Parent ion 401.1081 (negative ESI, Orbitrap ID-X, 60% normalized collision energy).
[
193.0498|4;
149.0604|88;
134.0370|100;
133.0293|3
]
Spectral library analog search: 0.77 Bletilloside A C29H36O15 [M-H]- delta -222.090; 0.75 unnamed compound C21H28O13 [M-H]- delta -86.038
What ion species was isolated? [M+HCOO]-
Candidate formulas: C16H20O9 (-2.3 ppm), C10H16ClF3N8O (+3.2 ppm), C12H17ClN8O3 (-3.7 ppm), C13H20F3N2O4P (-3.9 ppm); 51 CHNOPSFCl formulas within 5 ppm
Which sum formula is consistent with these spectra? C16H20O9
Write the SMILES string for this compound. COc1ccc(C=CC(=O)O)c(OC2OC(CO)C(O)C(O)C2O)c1
